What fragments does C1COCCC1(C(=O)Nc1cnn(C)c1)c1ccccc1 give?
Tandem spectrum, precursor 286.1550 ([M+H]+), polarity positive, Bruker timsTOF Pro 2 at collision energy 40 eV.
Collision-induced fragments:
91.055 [91] C7H7+;
103.056 [51] C8H7+;
105.071 [44] C8H9+;
115.055 [15] C9H7+;
117.071 [41] C9H9+;
128.063 [22] C10H8+;
131.086 [100] C10H11+;
143.086 [29] C11H11+
